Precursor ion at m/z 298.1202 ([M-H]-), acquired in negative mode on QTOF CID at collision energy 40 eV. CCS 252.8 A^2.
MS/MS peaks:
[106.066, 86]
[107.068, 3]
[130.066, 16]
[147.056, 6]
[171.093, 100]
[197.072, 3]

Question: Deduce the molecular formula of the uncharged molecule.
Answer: C16H17N3O3
Question: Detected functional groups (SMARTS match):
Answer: carboxylic acid, amide, benzene ring, pyrazole
Question: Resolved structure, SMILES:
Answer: Cc1ccccc1-n1ncc(C(=O)NC2(C(=O)O)CC2)c1C
